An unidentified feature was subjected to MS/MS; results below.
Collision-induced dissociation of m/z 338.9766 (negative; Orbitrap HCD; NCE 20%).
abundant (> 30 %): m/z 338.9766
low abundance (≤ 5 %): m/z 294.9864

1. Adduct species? [M-H]-
2. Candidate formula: C14H10Cl2N2O2S
3. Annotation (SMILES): Cc1sc2[nH]c(=O)n(-c3ccc(Cl)c(Cl)c3)c(=O)c2c1C
